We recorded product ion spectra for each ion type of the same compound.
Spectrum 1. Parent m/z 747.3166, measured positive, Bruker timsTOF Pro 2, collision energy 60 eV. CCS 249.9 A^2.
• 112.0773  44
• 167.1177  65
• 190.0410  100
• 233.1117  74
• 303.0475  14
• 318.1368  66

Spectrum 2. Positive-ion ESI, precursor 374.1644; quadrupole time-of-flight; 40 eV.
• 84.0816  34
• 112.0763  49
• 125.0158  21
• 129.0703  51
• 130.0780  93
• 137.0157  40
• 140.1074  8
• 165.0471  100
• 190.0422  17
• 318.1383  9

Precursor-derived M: 373.1547 from 747.3166 as [2M+H]+; 373.1571 from 374.1644 as [M+H]+.
formula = C20H24ClN3O2
fragments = from the [2M+H]+ precursor, 318.1368 C17H21ClN3O+, 112.0773 C6H10NO+
smiles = CCC(=O)N1CCCC(c2nc(C3(c4cccc(Cl)c4)CCC3)no2)C1
name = 1-(3-{3-[1-(3-chlorophenyl)cyclobutyl]-1,2,4-oxadiazol-5-yl}piperidin-1-yl)propan-1-one
